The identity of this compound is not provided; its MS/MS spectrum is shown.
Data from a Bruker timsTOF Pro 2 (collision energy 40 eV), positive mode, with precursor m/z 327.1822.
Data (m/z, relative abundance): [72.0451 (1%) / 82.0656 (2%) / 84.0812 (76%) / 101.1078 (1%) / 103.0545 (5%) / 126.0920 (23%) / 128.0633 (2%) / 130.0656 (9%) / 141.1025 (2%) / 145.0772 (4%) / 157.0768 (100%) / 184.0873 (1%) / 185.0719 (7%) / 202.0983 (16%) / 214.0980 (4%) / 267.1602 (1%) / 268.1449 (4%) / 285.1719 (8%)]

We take [M+H]+, so the intact neutral weighs 327.1822 - 1.0073 = 326.1749 Da.
33 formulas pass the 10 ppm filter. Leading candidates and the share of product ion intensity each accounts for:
C9H24FN8O2P +1.6 ppm, 93%
C18H22N4O2 +2.0 ppm, 100%
C11H19FN10O +6.7 ppm, 97%
C16H21F3N4 +9.5 ppm, 87%
Formula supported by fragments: C18H22N4O2, +2.0 ppm, RDBE 10.
Peak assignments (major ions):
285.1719 C16H21N4O+, loss of ketene (C2H2O)
202.0983 C11H12N3O+, loss of C7H11NO
157.0768 C10H9N2+, loss of C8H14N2O2
126.0920 C7H12NO+, loss of C11H11N3O
84.0812 C5H10N+, loss of C13H13N3O2; tetrahydropyridinium (piperidine type)
Fragment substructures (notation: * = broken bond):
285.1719 *N1CCC(NC(=O)Cn2cc(-c3ccccc3)cn2)CC1
202.0983 *NC(=O)Cn1cc(-c2ccccc2)cn1
157.0768 *Cn1cc(-c2ccccc2)cn1
126.0920 *C1CCN(C(C)=O)CC1
What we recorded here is N-(1-acetylpiperidin-4-yl)-2-(4-phenyl-1H-pyrazol-1-yl)acetamide, with formula C18H22N4O2 and SMILES CC(=O)N1CCC(NC(=O)Cn2cc(-c3ccccc3)cn2)CC1.
